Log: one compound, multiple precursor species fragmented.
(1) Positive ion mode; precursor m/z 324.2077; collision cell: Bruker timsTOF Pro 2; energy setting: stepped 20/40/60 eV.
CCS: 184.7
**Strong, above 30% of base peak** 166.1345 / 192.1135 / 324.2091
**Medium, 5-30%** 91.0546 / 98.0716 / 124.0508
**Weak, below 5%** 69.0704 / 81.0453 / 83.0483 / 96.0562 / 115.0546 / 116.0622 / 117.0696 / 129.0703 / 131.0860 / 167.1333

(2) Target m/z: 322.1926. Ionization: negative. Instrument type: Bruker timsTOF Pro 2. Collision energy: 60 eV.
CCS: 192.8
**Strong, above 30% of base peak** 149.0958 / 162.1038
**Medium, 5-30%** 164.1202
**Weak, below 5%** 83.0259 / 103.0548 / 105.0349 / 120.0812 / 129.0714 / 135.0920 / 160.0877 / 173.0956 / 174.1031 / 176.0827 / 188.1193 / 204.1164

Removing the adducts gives 323.2004 from 324.2077 as [M+H]+, 323.1999 from 322.1926 as [M-H]-.
{"formula": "C20H25N3O", "fragments": "from the [M-H]- precursor, 176.0827 C9H10N3O-; 174.1031 C10H12N3-; 164.1202 C9H14N3-; 162.1038 C9H12N3-", "smiles": "Cn1nc(C2CCCC2)cc1NC(=O)CC1CC1c1ccccc1"}
